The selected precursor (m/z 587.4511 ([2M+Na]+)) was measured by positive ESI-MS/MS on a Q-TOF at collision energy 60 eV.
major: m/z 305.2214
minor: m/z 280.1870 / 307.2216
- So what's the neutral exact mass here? 282.2307
- Formula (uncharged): C16H30N2O2
